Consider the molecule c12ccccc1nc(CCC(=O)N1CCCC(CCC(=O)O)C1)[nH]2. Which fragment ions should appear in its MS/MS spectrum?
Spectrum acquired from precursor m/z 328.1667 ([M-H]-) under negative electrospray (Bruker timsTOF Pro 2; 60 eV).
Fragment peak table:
mz:143.061; relInt:100,
mz:117.046; relInt:17,
mz:130.055; relInt:8,
mz:141.045; relInt:4,
mz:171.056; relInt:3
